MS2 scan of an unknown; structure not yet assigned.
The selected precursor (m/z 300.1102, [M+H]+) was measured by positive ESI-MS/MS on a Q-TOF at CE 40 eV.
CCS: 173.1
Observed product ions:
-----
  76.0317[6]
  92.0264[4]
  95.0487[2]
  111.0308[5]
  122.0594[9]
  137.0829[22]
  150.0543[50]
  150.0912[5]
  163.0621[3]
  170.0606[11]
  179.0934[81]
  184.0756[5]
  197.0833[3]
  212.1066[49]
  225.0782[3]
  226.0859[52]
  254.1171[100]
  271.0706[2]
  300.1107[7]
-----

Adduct [M+H]+ -> M = 300.1102 - 1.0073 = 299.1029 Da
10 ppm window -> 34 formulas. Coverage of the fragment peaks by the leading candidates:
C12H18N3O4P -1.9 ppm, 96%
C13H18ClN3O3 -2.5 ppm, 96%
C14H13N5O3 +3.6 ppm, 100%
C13H17NO7 +8.1 ppm, 96%
In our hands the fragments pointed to C14H13N5O3: +3.6 ppm, RDBE 11.
Product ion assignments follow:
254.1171 C14H14N4O+, loss of a nitro radical (NO2)
225.0782 C12H9N4O+, loss of C2H5NO2
197.0833 C11H9N4+, loss of C3H5NO3
179.0934 C8H11N4O+, loss of C6H3NO2
163.0621 C7H7N4O+, loss of C7H7NO2
137.0829 C6H9N4+, loss of C8H5NO3
76.0317 C6H4+, loss of C8H10N5O3
Fragments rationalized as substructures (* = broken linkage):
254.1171 *c1cccc(Oc2cc(CCC)nc3ncnn23)c1
225.0782 *Cc1cc(Oc2cccc(*)c2)n2ncnc2n1
179.0934 *Oc1cc(CCC)nc2ncnn12
163.0621 *CCc1cc(O*)n2ncnc2n1
Result: 7-(3-nitrophenoxy)-5-propyl-[1,2,4]triazolo[1,5-a]pyrimidine | C14H13N5O3 | c1(Oc2cc(CCC)nc3ncnn23)cccc([N+](=O)[O-])c1
